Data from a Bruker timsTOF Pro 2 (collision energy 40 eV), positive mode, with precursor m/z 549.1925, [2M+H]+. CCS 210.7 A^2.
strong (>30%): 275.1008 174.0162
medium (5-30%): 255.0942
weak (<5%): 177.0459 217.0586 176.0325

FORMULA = C12H13F3N2O2
SMILES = CC1COCCN1C(=O)c1cccnc1C(F)(F)F
